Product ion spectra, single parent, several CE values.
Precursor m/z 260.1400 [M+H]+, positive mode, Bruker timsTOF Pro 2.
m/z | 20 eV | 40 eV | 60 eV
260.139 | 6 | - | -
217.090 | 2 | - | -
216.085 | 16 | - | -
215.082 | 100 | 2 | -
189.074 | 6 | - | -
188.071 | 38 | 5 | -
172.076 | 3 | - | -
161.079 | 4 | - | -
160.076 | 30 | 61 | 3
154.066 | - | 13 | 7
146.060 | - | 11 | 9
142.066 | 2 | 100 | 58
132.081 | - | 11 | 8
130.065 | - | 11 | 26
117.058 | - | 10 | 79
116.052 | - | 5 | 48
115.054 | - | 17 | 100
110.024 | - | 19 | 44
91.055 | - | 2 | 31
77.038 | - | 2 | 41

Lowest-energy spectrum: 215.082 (C12H11N2O2+) on top. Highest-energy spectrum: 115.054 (C9H7+) on top.
Formula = C14H17N3O2
Name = N-{3-[(ethylamino)methyl]phenyl}-5-methyl-1,3-oxazole-4-carboxamide
Smiles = Cc1ocnc1C(=O)Nc1cccc(CNCC)c1
